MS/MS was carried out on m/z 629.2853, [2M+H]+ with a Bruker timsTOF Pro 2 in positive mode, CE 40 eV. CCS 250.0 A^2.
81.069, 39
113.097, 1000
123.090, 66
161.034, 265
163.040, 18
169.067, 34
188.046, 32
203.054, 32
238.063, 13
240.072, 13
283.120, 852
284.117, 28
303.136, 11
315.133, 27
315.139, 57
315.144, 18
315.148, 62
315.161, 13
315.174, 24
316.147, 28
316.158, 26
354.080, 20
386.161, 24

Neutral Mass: 314.1379
Formula: C16H18N4O3
Precursor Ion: C32H37N8O6+
Smiles: COC1(c2noc(-c3cccc4[nH]c(=O)[nH]c34)n2)CCCCC1
